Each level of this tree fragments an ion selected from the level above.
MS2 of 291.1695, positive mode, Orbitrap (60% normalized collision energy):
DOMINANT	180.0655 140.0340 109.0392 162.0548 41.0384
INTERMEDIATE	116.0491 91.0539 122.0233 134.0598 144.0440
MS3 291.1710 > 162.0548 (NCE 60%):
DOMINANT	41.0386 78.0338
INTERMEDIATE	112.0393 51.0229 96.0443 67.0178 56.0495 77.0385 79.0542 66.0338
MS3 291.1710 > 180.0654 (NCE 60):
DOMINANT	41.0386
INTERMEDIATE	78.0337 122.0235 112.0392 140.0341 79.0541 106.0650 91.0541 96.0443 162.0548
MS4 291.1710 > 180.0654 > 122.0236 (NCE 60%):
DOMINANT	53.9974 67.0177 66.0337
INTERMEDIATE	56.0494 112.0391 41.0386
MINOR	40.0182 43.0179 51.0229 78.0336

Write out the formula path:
C16H23N2O3+ -(C7H15NO)-> C9H8NO2+
Adduct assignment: [M+H]+. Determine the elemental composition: C16H22N2O3. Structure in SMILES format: CC1CN(C(=O)c2cccn(C3CC3)c2=O)C(C)C(C)O1.
